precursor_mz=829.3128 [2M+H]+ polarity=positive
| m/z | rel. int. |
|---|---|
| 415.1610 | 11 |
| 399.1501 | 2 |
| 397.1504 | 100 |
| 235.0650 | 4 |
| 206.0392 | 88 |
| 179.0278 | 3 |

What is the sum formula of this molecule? C21H23FN4O2S. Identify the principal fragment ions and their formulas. 235.0650 C10H11N4OS+. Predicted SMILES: c1ccc(CC2(O)CCN(C(=O)c3cnn(-c4nc(CC)cs4)c3)CC2)cc1F. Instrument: Bruker timsTOF Pro 2. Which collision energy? 60 eV. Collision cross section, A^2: 285.7.
